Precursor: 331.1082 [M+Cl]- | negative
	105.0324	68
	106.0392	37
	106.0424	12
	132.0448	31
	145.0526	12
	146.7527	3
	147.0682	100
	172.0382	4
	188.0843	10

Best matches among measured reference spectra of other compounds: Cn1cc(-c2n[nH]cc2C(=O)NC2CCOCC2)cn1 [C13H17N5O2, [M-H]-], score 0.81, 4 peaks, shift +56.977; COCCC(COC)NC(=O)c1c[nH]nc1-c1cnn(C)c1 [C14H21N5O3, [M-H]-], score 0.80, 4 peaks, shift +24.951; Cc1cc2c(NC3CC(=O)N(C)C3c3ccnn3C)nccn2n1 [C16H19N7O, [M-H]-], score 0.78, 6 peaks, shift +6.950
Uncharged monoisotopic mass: 296.1386
Possible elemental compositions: C7H18ClFN10 (-0.2 ppm), C15H16N6O (+0.8 ppm), C14H21ClN4O (-5.4 ppm); 30 CHNOPSFCl formulas within 10 ppm
Assigned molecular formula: C15H16N6O
Give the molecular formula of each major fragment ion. 147.0682 C7H7N4-, 145.0526 C7H5N4-, 132.0448 C8H6NO-, 106.0392 C5H4N3-
Q: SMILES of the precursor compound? Cc1[nH]nc2ncc(NC(=O)C3CCn4cncc4C3)cc12
Instrument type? Bruker timsTOF Pro 2
Collision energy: 60 eV
Collision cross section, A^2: 252.6
